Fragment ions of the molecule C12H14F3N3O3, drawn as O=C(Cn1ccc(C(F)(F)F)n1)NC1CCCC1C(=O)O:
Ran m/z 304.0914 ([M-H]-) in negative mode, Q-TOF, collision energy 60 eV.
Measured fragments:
Abundant, over 30% | 129.0263,128.0719
Less abundant, 5 to 30% | 135.0180,110.0625,89.0158,82.0104,68.9979,68.9953
Low abundance, up to 5% | 175.0090,119.0251,108.0468,83.0488
Ion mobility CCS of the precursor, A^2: 166.7
